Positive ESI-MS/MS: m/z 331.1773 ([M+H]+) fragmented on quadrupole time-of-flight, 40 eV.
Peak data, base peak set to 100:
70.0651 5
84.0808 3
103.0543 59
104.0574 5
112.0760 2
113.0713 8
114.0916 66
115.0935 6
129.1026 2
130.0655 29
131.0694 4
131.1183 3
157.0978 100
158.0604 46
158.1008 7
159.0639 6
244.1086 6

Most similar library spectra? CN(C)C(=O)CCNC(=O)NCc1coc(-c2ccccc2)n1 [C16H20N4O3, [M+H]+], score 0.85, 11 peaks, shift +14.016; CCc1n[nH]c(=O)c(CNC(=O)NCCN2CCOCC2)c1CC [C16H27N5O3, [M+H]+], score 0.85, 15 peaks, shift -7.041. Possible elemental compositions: C17H22N4O3 (+2.5 ppm), C13H28ClFN2O4 (-6.5 ppm), C12H20F2N8O (-8.5 ppm), C14H23F5N2O (-9.2 ppm); 39 CHNOPSFCl formulas within 10 ppm. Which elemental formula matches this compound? C17H22N4O3. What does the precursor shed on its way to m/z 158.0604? C7H15N3O2. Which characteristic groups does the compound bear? tertiary amine; urea; benzene ring; morpholine. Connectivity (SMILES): O=C(NCCN1CCOCC1)NCc1coc(-c2ccccc2)n1. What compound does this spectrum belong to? 1-[2-(morpholin-4-yl)ethyl]-3-[(2-phenyl-1,3-oxazol-4-yl)methyl]urea.
